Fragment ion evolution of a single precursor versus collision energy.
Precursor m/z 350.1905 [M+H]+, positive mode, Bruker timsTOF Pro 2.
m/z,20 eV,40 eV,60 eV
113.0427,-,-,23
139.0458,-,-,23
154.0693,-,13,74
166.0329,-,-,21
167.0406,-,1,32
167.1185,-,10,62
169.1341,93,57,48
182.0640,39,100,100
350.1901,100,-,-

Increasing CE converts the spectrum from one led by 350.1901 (C18H28N3O2S+) to one led by 182.0640 (C9H12NOS+).
Fragmentation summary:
182.0640 C9H12NOS+, 169.1341 C9H17N2O+, 167.1185 C9H15N2O+, 167.0406 C8H9NOS+, 166.0329 C8H8NOS+, 154.0693 C8H12NS+, 139.0458 C7H9NS+
Candidate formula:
C18H27N3O2S
Best-matching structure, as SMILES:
Cc1sc(CC(=O)N2CCC3(CCN(C)C3=O)CC2)nc1C(C)C
